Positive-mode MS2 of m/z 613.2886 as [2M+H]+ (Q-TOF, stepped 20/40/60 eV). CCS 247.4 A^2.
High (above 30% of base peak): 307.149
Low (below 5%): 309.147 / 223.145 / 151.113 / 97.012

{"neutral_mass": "306.1402", "formula": "C16H22N2O2S", "fragments": "97.012 C5H5S+", "smiles": "O=C(NCc1cccs1)NC1C2CCOC2C12CCCC2"}
